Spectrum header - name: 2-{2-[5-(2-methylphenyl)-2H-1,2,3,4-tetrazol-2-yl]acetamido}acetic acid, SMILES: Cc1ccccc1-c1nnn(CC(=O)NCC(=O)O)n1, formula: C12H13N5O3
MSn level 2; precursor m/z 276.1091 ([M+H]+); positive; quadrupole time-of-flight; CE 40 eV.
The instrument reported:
high (30-100%): 169.0056 / 141.0108 / 118.0654. mid (5-30%): 161.0827 [C8H9N4+] / 116.0494 / 77.0383 [C6H5+].
CCS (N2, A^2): 166.4
